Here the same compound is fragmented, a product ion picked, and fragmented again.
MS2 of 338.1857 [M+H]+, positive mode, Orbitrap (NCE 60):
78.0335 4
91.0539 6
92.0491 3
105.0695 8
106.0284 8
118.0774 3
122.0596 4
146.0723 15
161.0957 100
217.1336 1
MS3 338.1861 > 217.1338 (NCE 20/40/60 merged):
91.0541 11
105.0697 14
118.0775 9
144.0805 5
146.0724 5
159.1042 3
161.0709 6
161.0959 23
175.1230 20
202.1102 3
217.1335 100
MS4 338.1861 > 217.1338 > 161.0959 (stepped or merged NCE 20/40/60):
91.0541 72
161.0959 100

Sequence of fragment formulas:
C20H24N3O2+ -(C7H7NO)-> C13H17N2O+ -(C2H4N2)-> C11H13O+
Deduce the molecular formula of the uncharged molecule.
C20H23N3O2
Inferred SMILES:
c1ccncc1C1(O)CC(C)=NN1C(=O)c1ccc(C(C)(C)C)cc1
